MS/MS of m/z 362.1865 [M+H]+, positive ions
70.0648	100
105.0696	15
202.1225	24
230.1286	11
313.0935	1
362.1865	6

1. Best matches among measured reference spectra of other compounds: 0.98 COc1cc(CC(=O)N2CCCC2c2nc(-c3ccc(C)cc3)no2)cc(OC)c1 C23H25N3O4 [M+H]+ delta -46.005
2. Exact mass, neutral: 361.1790
3. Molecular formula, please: C22H23N3O2
4. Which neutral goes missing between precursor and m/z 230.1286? C9H8O
5. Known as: 1-{2-[3-(3-METHYLPHENYL)-1,2,4-OXADIAZOL-5-YL]PYRROLIDIN-1-YL}-2-PHENYLPROPAN-1-ONE
6. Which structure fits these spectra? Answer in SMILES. Cc1cccc(-c2noc(C3CCCN3C(=O)C(C)c3ccccc3)n2)c1
7. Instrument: Orbitrap ID-X
8. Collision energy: NCE 20%
